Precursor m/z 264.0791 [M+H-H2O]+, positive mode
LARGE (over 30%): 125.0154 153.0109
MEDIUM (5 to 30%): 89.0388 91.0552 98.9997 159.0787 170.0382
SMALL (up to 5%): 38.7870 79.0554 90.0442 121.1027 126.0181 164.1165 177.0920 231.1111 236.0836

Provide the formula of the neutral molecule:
C14H16ClNO3
Which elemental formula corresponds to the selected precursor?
C14H15ClNO2+
Annotated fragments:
153.0109 C8H6ClO+, 125.0154 C7H6Cl+, 89.0388 C7H5+
Are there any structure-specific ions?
125.0154 = chlorobenzyl
Deduced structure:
Cc1c(Cl)cccc1C(=O)NCC1(C(=O)O)CCC1
Which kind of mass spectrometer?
Bruker timsTOF Pro 2
Collision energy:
stepped 20/40/60 eV
CCS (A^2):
163.3
